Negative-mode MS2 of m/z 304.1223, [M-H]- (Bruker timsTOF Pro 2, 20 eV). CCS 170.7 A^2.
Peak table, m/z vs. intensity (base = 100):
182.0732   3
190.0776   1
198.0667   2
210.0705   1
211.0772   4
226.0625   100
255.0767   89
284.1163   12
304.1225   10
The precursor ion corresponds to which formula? C14H15FN5O2-. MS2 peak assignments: 284.1163 C14H14N5O2-; 255.0767 C12H9N5O2-. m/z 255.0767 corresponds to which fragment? C12H9N5O2-. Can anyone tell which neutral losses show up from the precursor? FH (hydrogen fluoride) to 284.1163. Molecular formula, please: C14H16FN5O2. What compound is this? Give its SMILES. n1nnc(C2CC2)n1-c1ccc(F)c(NC(=O)COCC)c1. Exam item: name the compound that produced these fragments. N-[5-(5-cyclopropyl-1H-1,2,3,4-tetrazol-1-yl)-2-fluorophenyl]-2-ethoxyacetamide.
